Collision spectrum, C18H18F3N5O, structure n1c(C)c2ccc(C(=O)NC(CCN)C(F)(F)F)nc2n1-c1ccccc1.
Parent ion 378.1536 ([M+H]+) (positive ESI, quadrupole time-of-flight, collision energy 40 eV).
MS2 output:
LARGE (over 30%): 208.088 / 360.144 [C18H17F3N5+] | MEDIUM (5 to 30%): 126.053 [C4H7F3N+] / 167.061 / 235.098 [C14H11N4+] / 236.083 [C14H10N3O+] | SMALL (up to 5%): 98.021 [C2H3F3N+] / 181.077 / 193.064 / 226.098 / 237.113 [C14H13N4+]
CCS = 192.2
